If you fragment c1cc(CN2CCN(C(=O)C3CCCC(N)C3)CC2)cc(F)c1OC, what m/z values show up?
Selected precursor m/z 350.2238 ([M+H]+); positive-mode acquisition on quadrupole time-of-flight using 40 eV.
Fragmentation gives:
tall (above 30% of base peak)	139.056
medium (5-30%)	126.092
